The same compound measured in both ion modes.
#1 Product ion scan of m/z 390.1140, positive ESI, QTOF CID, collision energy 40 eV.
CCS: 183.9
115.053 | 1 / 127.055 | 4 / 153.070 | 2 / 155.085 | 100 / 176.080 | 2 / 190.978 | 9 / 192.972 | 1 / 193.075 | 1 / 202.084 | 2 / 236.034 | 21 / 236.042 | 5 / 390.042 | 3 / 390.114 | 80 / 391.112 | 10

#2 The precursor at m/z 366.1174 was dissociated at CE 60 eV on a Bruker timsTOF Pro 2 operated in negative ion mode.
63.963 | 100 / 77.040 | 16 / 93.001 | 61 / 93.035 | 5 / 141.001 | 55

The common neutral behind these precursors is 367.1248 from 390.1140 as [M+Na]+, 367.1247 from 366.1174 as [M-H]-.
1. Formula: C21H21NO3S
2. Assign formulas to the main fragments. from the [M-H]- precursor, 141.001 C6H5O2S-, 93.001 C2H5O2S-, 77.040 C6H5-, 63.963 O2S-
3. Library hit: 2-(ethanesulfonyl)-N-[1-(naphthalen-1-yl)ethyl]benzamide
4. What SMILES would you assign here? c1(C(=O)NC(C)c2cccc3ccccc23)ccccc1S(=O)(=O)CC
